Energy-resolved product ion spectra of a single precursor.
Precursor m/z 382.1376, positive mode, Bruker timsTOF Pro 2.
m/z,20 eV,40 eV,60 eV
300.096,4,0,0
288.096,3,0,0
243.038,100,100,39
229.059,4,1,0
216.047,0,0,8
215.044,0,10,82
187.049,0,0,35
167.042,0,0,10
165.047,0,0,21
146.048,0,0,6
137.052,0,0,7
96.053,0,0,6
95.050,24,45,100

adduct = [M+H]+
fragments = 243.038 C10H6F3N2O2+; 215.044 C9H6F3N2O+; 187.049 C8H6F3N2+
formula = C18H18F3N3O3
smiles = CCN(Cc1occc1C)C(=O)c1ccc2[nH]c(=O)n(CC(F)(F)F)c2c1
